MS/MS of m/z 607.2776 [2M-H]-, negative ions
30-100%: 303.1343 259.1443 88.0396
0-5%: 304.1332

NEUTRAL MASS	304.1423
FORMULA	C16H20N2O4
FRAGMENTS	303.1343 C16H19N2O4-; 259.1443 C15H19N2O2-; 88.0396 C3H6NO2-
GROUPS	carboxylic acid, amide, lactam, benzene ring
SMILES	Cc1ccc(N2CCC(C(=O)N(C)CC(=O)O)C2=O)cc1C
INSTRUMENT	Bruker timsTOF Pro 2
COLLISION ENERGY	40 eV
CCS	242.6
